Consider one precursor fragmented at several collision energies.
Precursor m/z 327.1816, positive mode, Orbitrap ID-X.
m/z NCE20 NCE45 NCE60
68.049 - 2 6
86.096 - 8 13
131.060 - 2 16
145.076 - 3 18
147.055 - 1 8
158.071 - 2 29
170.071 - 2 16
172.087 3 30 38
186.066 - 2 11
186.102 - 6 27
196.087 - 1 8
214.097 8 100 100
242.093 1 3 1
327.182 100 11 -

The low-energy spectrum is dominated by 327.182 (C18H23N4O2+), the high-energy spectrum by 214.097 (C12H12N3O+).
Q: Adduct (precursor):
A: [M+H]+
Q: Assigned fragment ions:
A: 214.097 C12H12N3O+, 186.102 C11H12N3+, 186.066 C10H8N3O+, 172.087 C10H10N3+, 170.071 C10H8N3+, 158.071 C9H8N3+, 145.076 C9H9N2+, 131.060 C8H7N2+
Q: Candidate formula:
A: C18H22N4O2
Q: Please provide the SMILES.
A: O=C(C1CN(c2cnc3ccccc3n2)CCO1)N1CCCCC1
